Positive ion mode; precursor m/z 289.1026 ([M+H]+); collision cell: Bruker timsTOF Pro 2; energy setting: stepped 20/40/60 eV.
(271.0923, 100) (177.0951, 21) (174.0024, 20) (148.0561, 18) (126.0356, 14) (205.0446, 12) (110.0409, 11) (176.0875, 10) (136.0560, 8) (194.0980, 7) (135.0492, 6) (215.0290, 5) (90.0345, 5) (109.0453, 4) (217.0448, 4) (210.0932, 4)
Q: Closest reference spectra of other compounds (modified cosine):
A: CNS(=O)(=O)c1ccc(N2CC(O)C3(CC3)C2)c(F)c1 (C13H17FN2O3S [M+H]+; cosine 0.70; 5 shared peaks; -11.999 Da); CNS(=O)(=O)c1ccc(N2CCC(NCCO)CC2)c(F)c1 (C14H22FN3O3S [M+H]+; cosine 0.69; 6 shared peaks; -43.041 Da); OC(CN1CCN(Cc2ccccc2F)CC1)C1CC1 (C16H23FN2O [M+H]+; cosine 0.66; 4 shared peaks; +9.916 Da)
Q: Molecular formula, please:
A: C12H17FN2O3S
Q: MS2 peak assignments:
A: 271.0923 C12H16FN2O2S+, 174.0024 C6H5FNO2S+, 148.0561 C9H7FN+
Q: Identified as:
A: 3-fluoro-4-[(2-hydroxycyclopentyl)amino]-N-methylbenzene-1-sulfonamide
Q: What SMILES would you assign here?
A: c1(NC2CCCC2O)ccc(S(=O)(=O)NC)cc1F
